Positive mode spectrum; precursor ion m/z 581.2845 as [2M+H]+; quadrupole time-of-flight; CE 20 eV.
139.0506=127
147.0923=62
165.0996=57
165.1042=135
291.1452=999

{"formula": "C14H18N4O3", "fragments": "291.1452 C14H19N4O3+, 165.1042 C9H13N2O+, 147.0923 C9H11N2+, 139.0506 C6H7N2O2+", "rdbe": "8", "smiles": "Cc1ocnc1C(=O)NCC1CCCOC1c1cn[nH]c1", "name": "rac-5-methyl-N-{[(2R,3S)-2-(1H-pyrazol-4-yl)oxan-3-yl]methyl}-1,3-oxazole-4-carboxamide"}
